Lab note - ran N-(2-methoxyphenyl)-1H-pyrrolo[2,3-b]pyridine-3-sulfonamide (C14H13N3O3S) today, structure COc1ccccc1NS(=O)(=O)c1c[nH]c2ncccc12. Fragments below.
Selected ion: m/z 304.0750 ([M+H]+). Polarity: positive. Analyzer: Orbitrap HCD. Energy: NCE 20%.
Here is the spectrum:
<mz>118.0528 123.0678 181.0067 304.0753</mz>
<y>3 22 13 100</y>
<ann>"C7H6N2+" "C7H9NO+" "C7H5N2O2S+" "C14H14N3O3S+"</ann>
